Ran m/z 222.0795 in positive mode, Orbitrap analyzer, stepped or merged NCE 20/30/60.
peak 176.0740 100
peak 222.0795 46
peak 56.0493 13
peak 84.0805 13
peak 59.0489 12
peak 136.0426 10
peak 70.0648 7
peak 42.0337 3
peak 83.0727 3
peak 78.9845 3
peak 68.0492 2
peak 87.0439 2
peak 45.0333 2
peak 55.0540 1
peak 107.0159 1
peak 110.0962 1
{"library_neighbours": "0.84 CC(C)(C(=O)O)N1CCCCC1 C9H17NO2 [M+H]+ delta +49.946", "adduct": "[M+H]+", "neutral_mass": "221.0722", "formula": "C8H15NO4S", "precursor_ion": "C8H16NO4S+", "fragments": "176.0740 C7H14NO2S+; 84.0805 C5H10N+; 56.0493 C3H6N+", "groups": "carboxylic acid, sulfone, tertiary amine", "smiles": "CC(C)(C(=O)O)N1CCS(=O)(=O)CC1"}
